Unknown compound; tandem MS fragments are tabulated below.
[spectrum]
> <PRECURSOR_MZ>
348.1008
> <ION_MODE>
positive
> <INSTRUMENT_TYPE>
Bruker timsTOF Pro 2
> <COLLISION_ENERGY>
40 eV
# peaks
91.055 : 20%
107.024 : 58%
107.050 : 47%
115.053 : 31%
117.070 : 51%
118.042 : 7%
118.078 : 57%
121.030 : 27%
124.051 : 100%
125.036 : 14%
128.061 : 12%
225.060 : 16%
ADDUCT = [M+H]+
FORMULA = C16H17N3O4S
SMILES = CS(=O)(=O)c1ccc(C2(NC(=O)c3cccnn3)CCOC2)cc1
